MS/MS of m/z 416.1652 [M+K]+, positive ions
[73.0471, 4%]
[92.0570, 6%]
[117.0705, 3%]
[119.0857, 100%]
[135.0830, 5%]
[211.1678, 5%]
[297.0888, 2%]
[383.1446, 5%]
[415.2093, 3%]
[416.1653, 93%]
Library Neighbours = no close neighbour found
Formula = C21H31NO3S
Fragments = 119.0857 C9H11+
Rdbe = 7
Groups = amide; sulfone; benzene ring
Smiles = O=C(CC1CCS(=O)(=O)C1)NC(Cc1ccccc1)CC1CCCCC1
Name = N-(1-cyclohexyl-3-phenylpropan-2-yl)-2-(1,1-dioxo-1lambda6-thiolan-3-yl)acetamide
Instrument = Bruker timsTOF Pro 2
Collision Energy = stepped 20/40/60 eV
Ccs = 199.6
